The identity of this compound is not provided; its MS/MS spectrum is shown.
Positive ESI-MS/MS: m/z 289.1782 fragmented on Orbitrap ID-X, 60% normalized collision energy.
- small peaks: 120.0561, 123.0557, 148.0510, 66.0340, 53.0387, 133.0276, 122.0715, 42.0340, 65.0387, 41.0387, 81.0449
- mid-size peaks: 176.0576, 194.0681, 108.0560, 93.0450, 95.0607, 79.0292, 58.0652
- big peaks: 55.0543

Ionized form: [M+H]+. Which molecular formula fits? C14H20N6O. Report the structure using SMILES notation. CN(C(=O)c1n[nH]nc1-c1ccnn1C)C1CC(C)(C)C1.
